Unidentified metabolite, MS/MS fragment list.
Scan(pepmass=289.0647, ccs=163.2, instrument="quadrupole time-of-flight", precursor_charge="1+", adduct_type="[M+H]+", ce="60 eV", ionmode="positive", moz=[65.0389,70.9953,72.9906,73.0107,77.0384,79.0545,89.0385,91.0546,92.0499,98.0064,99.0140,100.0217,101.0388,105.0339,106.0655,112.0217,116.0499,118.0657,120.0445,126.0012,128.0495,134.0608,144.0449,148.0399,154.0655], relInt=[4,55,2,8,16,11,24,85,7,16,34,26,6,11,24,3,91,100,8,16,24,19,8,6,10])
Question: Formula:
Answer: C14H12N2O3S
Question: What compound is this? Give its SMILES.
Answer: Cc1ncsc1C(=O)N1CC(C(=O)O)c2ccccc21
